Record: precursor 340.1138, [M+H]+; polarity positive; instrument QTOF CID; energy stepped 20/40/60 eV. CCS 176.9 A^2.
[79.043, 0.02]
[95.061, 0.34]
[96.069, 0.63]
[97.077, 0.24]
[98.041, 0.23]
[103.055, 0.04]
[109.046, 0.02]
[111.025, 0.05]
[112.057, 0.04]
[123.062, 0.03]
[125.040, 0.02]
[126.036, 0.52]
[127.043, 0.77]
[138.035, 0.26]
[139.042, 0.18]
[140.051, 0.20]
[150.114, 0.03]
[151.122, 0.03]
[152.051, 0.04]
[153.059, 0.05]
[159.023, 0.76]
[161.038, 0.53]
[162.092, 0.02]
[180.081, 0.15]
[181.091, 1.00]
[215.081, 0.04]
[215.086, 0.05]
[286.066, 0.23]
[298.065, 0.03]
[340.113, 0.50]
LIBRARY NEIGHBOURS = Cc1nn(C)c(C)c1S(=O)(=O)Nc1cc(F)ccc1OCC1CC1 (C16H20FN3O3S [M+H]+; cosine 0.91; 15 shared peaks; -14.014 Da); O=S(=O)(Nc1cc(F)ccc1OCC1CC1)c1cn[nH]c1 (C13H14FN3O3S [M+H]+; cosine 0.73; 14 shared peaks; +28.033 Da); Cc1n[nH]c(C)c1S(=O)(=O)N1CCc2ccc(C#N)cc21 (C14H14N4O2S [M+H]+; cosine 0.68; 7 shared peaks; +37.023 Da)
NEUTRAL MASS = 339.1053
FORMULA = C15H18FN3O3S
SMILES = Cc1n[nH]c(C)c1S(=O)(=O)Nc1cc(F)ccc1OCC1CC1
